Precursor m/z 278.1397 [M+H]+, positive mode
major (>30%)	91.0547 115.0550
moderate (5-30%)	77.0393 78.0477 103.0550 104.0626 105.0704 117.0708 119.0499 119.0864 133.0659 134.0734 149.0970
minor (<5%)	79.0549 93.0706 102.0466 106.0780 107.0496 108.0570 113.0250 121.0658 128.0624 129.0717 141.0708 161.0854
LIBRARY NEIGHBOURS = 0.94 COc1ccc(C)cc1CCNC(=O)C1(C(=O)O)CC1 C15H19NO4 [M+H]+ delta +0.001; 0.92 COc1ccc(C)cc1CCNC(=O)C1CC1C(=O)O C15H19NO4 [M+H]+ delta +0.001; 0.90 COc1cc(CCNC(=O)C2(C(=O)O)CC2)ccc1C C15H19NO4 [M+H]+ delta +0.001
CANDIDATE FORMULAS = C12H20FNO5 (-0.5 ppm), C15H19NO4 (+3.7 ppm), C15H20ClN3 (-7.8 ppm), C12H23NO4S (-8.5 ppm); 16 CHNOPSFCl formulas within 10 ppm
FORMULA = C15H19NO4
FRAGMENTS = 134.0734 C9H10O+, 119.0499 C8H7O+, 117.0708 C9H9+, 115.0550 C9H7+, 104.0626 C8H8+, 103.0550 C8H7+, 91.0547 C7H7+, 77.0393 C6H5+
DIAGNOSTIC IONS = 91.0547 = benzyl/tropylium; 77.0393 = phenyl
SMILES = COc1cc(CCNC(=O)C2CC2C(=O)O)ccc1C
INSTRUMENT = Bruker timsTOF Pro 2
COLLISION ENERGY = 60 eV
CCS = 166.2
